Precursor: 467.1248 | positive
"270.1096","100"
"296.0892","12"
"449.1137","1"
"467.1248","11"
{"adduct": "[M+H]+", "formula": "C22H21F3N2O4S", "fragments": "296.0892 C15H13F3NO2+, 270.1096 C14H15F3NO+", "rdbe": "12", "name": "Esaxerenone", "smiles": "Cc1c(C(=O)Nc2ccc(S(C)(=O)=O)cc2)cn(CCO)c1-c1ccccc1C(F)(F)F", "instrument": "Orbitrap ID-X", "collision_energy": "NCE 20"}
